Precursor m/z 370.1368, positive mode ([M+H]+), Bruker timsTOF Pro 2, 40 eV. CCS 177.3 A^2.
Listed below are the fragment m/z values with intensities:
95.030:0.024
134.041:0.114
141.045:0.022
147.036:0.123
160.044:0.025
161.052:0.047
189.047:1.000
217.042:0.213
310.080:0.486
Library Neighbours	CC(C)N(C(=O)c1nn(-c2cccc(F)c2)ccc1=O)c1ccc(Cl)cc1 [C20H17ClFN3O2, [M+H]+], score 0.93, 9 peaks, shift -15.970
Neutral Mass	369.1289
Candidate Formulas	C20H17F2N3O2 (+1.7 ppm), C14H19N5O7 (+2.9 ppm), C13H14F3N9O (+5.9 ppm), C19H19N3O5 (-8.0 ppm), C18H25ClNO3P (+9.4 ppm); 96 CHNOPSFCl formulas within 10 ppm
Formula	C20H17F2N3O2
Rdbe	13
Smiles	CC(C)N(C(=O)c1nn(-c2ccc(F)cc2)ccc1=O)c1ccc(F)cc1
